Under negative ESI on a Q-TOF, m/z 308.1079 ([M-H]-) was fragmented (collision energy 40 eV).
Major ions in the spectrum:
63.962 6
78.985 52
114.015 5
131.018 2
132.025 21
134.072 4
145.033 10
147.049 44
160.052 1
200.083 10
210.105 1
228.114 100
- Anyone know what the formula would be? C14H19N3O3S
- Can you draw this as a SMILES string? CS(=O)(=O)C1(C(=O)Nc2cnc(C3CC3)nc2)CCCC1
